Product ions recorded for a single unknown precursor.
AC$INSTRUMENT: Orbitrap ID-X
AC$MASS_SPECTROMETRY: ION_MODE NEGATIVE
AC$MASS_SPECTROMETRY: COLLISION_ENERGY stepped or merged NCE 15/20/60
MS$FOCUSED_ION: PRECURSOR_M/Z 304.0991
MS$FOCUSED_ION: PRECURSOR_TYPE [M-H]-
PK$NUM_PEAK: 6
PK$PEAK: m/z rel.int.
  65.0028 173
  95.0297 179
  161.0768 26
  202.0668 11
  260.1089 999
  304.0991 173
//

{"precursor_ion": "C16H15FNO4-", "fragments": "260.1089 C15H15FNO2-, 95.0297 C6H4F-, 65.0028 C4HO-", "formula": "C16H16FNO4", "rdbe": "9", "groups": "carboxylic acid; amide; benzene ring; furan; aryl fluoride", "smiles": "OC(=O)c1coc(C(=O)N(CC)C(C)c2ccc(F)cc2)c1"}
